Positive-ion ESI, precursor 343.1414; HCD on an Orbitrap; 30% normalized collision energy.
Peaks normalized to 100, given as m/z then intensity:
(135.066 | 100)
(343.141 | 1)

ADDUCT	[M+H]+
NEUTRAL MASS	342.1328
FORMULA	C17H18N4O4
FRAGMENTS	135.066 C6H7N4+
CLASS	Nucleosides, nucleotides, and analogues > Pyrrolopyrimidine nucleosides and nucleotides
GROUPS	alcohol, benzene ring, pyrimidine
SMILES	Nc1ncnc2c1ccn2C1OC(C(O)c2ccccc2)C(O)C1O
